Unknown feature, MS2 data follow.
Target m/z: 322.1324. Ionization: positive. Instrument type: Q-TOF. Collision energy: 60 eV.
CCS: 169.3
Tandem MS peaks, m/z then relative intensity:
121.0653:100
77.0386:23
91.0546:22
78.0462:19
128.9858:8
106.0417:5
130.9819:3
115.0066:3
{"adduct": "[M+H]+", "neutral_mass": "321.1244", "precursor_ion": "C16H21ClN3O2+", "fragments": "128.9858 C4H2ClN2O+, 121.0653 C8H9O+, 91.0546 C7H7+, 78.0462 C6H6+, 77.0386 C6H5+", "formula": "C16H20ClN3O2", "groups": "amide; methoxy; benzene ring; pyrazole; aryl chloride", "smiles": "CCN(Cc1ccc(OC)cc1)C(=O)c1c(Cl)cnn1CC", "name": "4-chloro-N,1-diethyl-N-[(4-methoxyphenyl)methyl]-1H-pyrazole-5-carboxamide"}
